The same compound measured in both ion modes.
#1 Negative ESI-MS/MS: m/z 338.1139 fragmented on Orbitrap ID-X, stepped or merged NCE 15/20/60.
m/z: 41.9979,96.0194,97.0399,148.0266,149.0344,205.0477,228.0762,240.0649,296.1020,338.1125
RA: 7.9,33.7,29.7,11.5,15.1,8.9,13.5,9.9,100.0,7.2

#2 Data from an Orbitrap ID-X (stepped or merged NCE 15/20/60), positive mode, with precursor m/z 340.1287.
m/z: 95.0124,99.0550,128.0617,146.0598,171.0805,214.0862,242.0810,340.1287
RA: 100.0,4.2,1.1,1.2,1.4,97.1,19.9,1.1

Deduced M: 339.1212 from 338.1139 as [M-H]-; 339.1214 from 340.1287 as [M+H]+.
- Formula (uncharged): C18H17N3O4
- Which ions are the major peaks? from the [M-H]- precursor, 296.1020 C16H14N3O3-; 228.0762 C12H10N3O2-; 149.0344 C7H5N2O2-; 148.0266 C7H4N2O2-; 97.0399 C4H5N2O-
- Canonical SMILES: C(=O)(NC(Cc1ccccc1)C(=O)Nc1cc(C)on1)c1ccco1
